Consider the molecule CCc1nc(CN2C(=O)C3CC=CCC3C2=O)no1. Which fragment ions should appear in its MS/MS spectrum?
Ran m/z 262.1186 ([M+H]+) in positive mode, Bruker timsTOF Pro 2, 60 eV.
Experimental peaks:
m/e Intensity annotation
65.039 8 C5H5+
77.039 100 C6H5+
79.055 88 C6H7+
80.050 3 C5H6N+
81.071 8 C6H9+
91.055 35 C7H7+
93.071 7 C7H9+
100.051 8
108.081 5 C7H10N+
133.078 5
CCS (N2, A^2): 157.1
